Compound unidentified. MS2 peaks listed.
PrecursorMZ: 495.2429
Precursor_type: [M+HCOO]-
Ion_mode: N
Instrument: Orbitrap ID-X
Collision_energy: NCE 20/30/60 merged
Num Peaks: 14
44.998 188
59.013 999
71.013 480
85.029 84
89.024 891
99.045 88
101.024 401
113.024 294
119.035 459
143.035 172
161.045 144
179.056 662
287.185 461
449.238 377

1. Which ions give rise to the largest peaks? 287.185 C15H27O5-, 179.056 C6H11O6-, 89.024 C3H5O3-, 71.013 C3H3O2-, 59.013 C2H3O2-
2. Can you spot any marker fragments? 113.024 = hexuronic-acid or hexose ring fragment, 59.013 = acetate or sugar cross-ring ion
3. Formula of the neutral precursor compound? C21H38O10
4. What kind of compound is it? Lipids and lipid-like molecules > Prenol lipids > Terpene glycosides
5. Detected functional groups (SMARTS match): alcohol, glycoside
6. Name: Dictamnoside D
7. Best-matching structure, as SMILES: CC(C)(O)C1CCC2(CO)C(O)CCC(C)(O)C2C1OC1OC(CO)C(O)C(O)C1O
8. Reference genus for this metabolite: Dictamnus
